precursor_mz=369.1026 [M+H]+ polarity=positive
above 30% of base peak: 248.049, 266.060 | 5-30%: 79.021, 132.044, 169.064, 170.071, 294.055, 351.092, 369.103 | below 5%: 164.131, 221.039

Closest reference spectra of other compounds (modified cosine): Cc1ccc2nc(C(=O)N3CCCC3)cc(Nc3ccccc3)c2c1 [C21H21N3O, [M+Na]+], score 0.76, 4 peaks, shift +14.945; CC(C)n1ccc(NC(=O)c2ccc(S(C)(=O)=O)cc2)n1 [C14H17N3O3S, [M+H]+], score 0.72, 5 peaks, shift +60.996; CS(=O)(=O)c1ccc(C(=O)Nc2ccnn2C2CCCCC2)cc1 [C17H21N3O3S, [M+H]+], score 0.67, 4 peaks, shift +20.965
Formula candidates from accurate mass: C20H17ClF4 (-0.5 ppm), C10H15ClF6N6 (+0.6 ppm), C12H15F3N4O6 (+2.6 ppm), C18H16N4O3S (+2.7 ppm), C24H17O2P (-3.5 ppm); 74 CHNOPSFCl formulas within 5 ppm
Formula: C18H16N4O3S
Which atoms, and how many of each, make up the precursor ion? C18H17N4O3S+
Groups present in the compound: amide, sulfone, benzene ring
Elucidated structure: CS(=O)(=O)c1ccc(-c2cnc(N)c(C(=O)Nc3ccccc3)n2)cc1
Instrument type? Orbitrap ID-X
Energy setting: stepped or merged NCE 20/30/60
